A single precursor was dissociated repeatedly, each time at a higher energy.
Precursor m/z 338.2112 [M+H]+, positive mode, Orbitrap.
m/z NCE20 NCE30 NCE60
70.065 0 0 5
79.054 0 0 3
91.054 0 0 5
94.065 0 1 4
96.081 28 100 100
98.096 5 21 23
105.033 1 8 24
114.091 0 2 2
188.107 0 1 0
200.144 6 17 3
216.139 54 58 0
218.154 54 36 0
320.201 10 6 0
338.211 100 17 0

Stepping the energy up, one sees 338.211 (C22H28NO2+) lose its lead to 96.081 (C6H10N+).
Main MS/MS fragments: 218.154 C14H20NO+; 216.139 C14H18NO+; 200.144 C14H18N+; 105.033 C7H5O+; 98.096 C6H12N+; 96.081 C6H10N+. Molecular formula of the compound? C22H27NO2. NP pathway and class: Alkaloids / Lysine alkaloids. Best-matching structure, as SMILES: CN1C(CC(=O)c2ccccc2)CCCC1CC(O)c1ccccc1. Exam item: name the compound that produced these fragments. lobeline.
